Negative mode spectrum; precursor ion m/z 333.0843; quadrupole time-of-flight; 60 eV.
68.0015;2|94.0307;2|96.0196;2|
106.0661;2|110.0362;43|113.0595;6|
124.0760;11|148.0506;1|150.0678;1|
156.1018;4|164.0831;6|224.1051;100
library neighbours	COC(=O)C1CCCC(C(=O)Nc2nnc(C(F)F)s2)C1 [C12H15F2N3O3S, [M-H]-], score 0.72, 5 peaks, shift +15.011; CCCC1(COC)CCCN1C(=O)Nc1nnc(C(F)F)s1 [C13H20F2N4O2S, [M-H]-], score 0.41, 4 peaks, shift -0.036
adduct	[M-H]-
candidate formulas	C12H16F2N4O3S (+1.4 ppm), C22H16ClF (-2.6 ppm), C15H12F6N2 (+3.3 ppm); 92 CHNOPSFCl formulas within 10 ppm
formula	C12H16F2N4O3S
rdbe	6
name	methyl (3S,4S)-1-{[5-(difluoromethyl)-1,3,4-thiadiazol-2-yl]carbamoyl}-3,4-dimethylpyrrolidine-3-carboxylate
smiles	COC(=O)C1(C)CN(C(=O)Nc2nnc(C(F)F)s2)CC1C
